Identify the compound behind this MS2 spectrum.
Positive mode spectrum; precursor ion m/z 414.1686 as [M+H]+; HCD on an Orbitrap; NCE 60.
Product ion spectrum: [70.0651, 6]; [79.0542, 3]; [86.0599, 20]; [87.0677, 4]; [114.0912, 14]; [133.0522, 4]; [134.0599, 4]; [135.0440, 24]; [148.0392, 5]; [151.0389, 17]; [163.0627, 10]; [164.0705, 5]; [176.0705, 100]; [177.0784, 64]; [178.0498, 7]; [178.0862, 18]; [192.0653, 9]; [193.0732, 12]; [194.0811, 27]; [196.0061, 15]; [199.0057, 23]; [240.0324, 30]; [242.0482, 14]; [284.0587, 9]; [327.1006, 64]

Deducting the [M+H]+ adduct from the precursor gives 414.1686 - 1.0073 = 413.1613 Da.
62 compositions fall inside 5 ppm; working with C18H27N3O6S (-1.8 ppm; RDBE 7).
Identify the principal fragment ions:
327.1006 C14H19N2O5S+, loss of morpholine (C4H9NO)
240.0324 C10H10NO4S+, loss of C8H18N2O2
199.0057 C8H7O4S+, loss of C10H21N3O2
177.0784 C10H11NO2+, loss of C8H17N2O4S
176.0705 C10H10NO2+, loss of C8H18N2O4S
135.0440 C8H7O2+, loss of C10H21N3O4S; methylenedioxybenzyl or methoxybenzoyl
86.0599 C4H8NO+, loss of C14H20N2O5S
Structural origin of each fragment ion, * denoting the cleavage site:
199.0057 *C(=O)c1cc(S(*)(=O)=O)ccc1OC
177.0784 *CCNC(=O)c1cc(*)ccc1OC
176.0705 *CCNC(=O)c1cc(*)ccc1OC
135.0440 *C(=O)c1cc(*)ccc1OC
The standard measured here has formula C18H27N3O6S and structure COc1ccc(S(=O)(=O)N2CCOCC2)cc1C(=O)NCCN1CCOCC1.
